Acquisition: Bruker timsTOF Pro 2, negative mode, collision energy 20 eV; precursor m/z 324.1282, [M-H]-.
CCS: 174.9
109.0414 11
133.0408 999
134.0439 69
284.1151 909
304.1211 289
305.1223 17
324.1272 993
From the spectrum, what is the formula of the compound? C14H17F2N5O2. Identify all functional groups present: urea, pyridine, pyrazole. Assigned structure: CN(Cc1cnn(C)c1)C(=O)Nc1cccc(OCC(F)F)n1.
